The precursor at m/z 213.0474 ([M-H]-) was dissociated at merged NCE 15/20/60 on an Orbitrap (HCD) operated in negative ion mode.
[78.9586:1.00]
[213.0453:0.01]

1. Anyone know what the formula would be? C5H15N2O3PS
2. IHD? 0
3. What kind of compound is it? Organophosphorus compounds > Organothiophosphorus compounds
4. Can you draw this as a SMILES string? NCCCNCCSP(=O)(O)O
5. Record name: amifostine
